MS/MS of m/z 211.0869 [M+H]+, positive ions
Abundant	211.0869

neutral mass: 210.0793
candidate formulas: C5H12ClFN6 (+0.1 ppm), C13H10N2O (+1.5 ppm), C5H14N4O3S (+4.6 ppm); 4 CHNOPSFCl formulas within 5 ppm
formula: C13H10N2O
instrument: Orbitrap ID-X
collision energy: NCE 15
